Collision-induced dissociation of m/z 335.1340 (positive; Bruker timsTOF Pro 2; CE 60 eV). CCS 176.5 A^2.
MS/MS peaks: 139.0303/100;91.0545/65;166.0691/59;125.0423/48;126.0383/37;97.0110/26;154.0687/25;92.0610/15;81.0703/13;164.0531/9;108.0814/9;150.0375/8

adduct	[M+H]+
neutral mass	334.1264
formula	C16H19FN4OS
groups	urea; pyridine; thiazole; aryl fluoride
name	1-(3-fluoropyridin-4-yl)-3-methyl-3-[(2-methyl-4,5,6,7-tetrahydro-1,3-benzothiazol-4-yl)methyl]urea
smiles	Cc1nc2c(s1)CCCC2CN(C)C(=O)Nc1ccncc1F
